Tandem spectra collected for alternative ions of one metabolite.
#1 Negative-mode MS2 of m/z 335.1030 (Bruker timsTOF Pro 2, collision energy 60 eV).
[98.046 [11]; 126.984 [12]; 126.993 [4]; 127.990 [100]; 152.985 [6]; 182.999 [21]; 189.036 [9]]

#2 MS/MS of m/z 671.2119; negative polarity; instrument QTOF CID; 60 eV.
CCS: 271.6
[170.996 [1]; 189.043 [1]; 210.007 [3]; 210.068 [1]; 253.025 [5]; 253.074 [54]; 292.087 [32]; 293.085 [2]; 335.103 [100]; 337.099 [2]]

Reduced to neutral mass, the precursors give 336.1103 from 335.1030 as [M-H]-, 336.1096 from 671.2119 as [2M-H]-.
FORMULA	C14H17ClN6O2
FRAGMENTS	from the [2M-H]- precursor, 335.103 C14H16ClN6O2-; 253.025 C8H6ClN6O2-
SMILES	O=C(NCc1nnn[nH]1)c1cnc(OC2CCCCC2)c(Cl)c1
